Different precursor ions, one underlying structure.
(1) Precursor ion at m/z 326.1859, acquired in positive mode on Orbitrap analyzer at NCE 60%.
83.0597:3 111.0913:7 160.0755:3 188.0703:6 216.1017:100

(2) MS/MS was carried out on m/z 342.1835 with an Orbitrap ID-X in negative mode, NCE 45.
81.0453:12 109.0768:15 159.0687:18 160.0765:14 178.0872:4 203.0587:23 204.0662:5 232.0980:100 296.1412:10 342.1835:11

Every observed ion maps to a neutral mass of 343.1892 from 326.1859 as [M+H-H2O]+; 343.1908 from 342.1835 as [M-H]-.
Q: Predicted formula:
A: C19H25N3O3
Q: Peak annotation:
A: from the [M+H-H2O]+ precursor, 216.1017 C13H14NO2+; 188.0703 C11H10NO2+; 160.0755 C10H10NO+; 111.0913 C6H11N2+
Q: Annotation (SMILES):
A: CCOC(=O)C1=C(C)NC2=C(C(=O)CCC2)C1c1cnn(CC)c1C
